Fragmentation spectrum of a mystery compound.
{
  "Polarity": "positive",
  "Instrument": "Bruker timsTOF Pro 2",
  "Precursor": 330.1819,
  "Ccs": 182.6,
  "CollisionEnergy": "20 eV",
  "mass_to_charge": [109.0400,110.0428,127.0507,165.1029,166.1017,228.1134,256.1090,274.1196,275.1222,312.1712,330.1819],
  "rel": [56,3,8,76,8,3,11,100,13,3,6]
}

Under [M+H]+, neutral M equals 330.1819 - 1.0073 = 329.1746 Da.
My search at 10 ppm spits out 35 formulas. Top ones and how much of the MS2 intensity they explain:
C11H23N9OS 0.0 ppm, 86%
C18H23N3O3 +2.1 ppm, 92%
C12H24N7O2P +5.2 ppm, 56%
C11H20FN9O2 +6.8 ppm, 55%
Result: C18H23N3O3 explains the most MS/MS signal at +2.1 ppm, RDBE 9.
Peak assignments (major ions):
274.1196 C14H16N3O3+, loss of butene (C4H8)
256.1090 C14H14N3O2+, loss of C4H10O
165.1029 C9H13N2O+, loss of C9H11NO2
109.0400 C5H5N2O+, loss of C13H19NO2
Assigned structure Cc1c(C(=O)NCC(C(=O)O)c2ccccc2)cnn1C(C)(C)C; molecular formula C18H23N3O3.
